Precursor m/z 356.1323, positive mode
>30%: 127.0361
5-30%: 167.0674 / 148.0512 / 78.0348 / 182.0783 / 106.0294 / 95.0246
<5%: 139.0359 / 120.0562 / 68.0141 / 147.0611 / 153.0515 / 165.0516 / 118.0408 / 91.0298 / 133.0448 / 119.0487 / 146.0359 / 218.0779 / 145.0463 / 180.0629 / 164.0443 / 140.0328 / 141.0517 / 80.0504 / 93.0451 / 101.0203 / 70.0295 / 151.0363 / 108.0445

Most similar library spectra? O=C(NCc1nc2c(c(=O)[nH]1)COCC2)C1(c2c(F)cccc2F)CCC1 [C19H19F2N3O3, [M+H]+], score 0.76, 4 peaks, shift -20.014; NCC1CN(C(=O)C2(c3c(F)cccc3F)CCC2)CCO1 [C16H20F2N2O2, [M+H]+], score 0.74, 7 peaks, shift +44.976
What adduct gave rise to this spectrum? [M+H]+
Formula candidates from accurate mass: C12H23ClFN5O2S (+1.5 ppm), C18H15F2N5O (+1.6 ppm), C13H21F3N3O3P (-6.3 ppm); 76 CHNOPSFCl formulas within 10 ppm
Which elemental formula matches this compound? C18H15F2N5O
Can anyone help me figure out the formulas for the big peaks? 182.0783 C10H10F2N+; 167.0674 C10H9F2+; 127.0361 C7H5F2+
Canonical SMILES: O=C(c1ccc(-n2cncn2)nc1)N1CCC(c2c(F)cccc2F)C1
Which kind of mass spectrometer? Bruker timsTOF Pro 2
Collision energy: 60 eV
Collision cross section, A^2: 193.9
